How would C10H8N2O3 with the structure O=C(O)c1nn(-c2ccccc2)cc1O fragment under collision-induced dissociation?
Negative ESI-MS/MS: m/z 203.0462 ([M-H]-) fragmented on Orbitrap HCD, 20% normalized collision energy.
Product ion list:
92.050 6
132.045 33
159.056 10
203.045 100
